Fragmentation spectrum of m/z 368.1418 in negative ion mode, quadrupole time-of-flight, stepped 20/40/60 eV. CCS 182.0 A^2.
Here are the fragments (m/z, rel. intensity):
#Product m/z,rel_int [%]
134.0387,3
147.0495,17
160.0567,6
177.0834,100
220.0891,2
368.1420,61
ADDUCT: [M-H]-
PRECURSOR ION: C20H19FN3O3-
FORMULA: C20H20FN3O3
RDBE: 12
GROUPS: urea, benzene ring, indole, aryl fluoride
SMILES: CC(NC(=O)NCCc1c[nH]c2ccc(F)cc12)c1ccc2c(c1)OCO2
